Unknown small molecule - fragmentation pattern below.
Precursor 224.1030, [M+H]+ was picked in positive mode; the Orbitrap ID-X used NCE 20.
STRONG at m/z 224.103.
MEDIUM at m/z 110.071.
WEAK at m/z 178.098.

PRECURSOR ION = C10H14N3O3+
FRAGMENTS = 110.071 C5H8N3+
FORMULA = C10H13N3O3
RDBE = 6
GROUPS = carboxylic acid; lactam; pyrazole
SMILES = Cn1cc(N2CC(C(=O)O)CCC2=O)cn1
